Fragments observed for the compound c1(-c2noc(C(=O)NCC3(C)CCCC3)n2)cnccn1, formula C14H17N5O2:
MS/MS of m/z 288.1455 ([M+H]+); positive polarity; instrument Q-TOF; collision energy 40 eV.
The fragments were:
79.030:100[C4H3N2+] 94.041:21 97.102:9[C7H13+] 106.041:4[C5H4N3+] 121.052:87[C5H5N4+] 149.046:47[C6H5N4O+]
Ion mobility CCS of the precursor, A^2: 176.6
